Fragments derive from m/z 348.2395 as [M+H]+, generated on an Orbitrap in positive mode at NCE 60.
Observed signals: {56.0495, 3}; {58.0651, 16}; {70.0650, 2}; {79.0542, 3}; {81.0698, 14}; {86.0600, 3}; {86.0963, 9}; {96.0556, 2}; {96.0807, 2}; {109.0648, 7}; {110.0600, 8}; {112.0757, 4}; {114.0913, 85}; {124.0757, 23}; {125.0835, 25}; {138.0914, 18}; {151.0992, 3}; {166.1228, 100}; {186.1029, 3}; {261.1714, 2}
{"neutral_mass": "347.2321", "precursor_ion": "C18H30N5O2+", "formula": "C18H29N5O2", "smiles": "CN(CCN1CCOCC1)C(=O)C1CCC(Nc2cnccn2)CC1"}
